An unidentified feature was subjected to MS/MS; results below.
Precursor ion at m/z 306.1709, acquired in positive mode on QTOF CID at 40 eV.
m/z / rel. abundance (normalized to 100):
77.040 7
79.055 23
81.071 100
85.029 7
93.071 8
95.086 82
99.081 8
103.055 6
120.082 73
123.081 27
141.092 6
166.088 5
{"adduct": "[M+H]+", "formula": "C17H23NO4", "smiles": "CC1CCC(CCC(=O)NC(Cc2ccccc2)C(=O)O)O1"}
